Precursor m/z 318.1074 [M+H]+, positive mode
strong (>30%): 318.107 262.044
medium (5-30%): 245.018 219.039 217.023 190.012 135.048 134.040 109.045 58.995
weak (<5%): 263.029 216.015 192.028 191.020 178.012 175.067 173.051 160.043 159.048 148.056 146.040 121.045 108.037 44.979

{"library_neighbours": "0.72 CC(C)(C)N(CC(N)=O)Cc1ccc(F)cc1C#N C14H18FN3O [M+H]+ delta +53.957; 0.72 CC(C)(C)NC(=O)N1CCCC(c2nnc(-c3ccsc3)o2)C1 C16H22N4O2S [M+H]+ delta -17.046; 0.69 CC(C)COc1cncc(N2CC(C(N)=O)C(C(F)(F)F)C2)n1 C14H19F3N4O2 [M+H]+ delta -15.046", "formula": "C16H16FN3OS", "neutral_losses": "C4H8 (butene) to 262.044", "diagnostic_ions": "109.045 = fluorobenzyl", "rdbe": "10", "smiles": "CC(C)(C)NC(=O)c1csc2nc(-c3ccc(F)cc3)cn12", "instrument": "Orbitrap ID-X, MSn scans merged into one pseudo-MS2", "collision_energy": "merged NCE 20/40/45/60"}
